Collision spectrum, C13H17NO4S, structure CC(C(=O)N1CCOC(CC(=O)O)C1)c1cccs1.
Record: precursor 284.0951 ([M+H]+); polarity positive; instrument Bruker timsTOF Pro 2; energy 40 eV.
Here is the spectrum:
strong (>30%): 111.0266
medium (5-30%): 77.0385 86.0597 113.0221 128.0706
weak (<5%): 85.0283 88.0390 146.0815
CCS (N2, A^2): 159.7
